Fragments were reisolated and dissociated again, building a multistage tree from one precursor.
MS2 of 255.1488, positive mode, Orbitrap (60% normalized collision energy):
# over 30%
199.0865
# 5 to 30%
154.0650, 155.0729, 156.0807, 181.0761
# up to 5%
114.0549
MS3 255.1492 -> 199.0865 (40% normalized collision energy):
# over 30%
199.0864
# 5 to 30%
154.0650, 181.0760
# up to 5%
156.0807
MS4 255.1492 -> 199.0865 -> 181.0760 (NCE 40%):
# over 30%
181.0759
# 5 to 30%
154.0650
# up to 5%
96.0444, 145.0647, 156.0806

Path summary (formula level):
C16H19N2O+ -(C4H8)-> C12H11N2O+ -(H2O)-> C12H9N2+
Question: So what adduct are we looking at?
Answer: [M+H]+
Question: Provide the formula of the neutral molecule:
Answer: C16H18N2O
Question: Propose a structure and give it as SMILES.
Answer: CC(C)(C)NC(=O)c1cccc(-c2ccncc2)c1
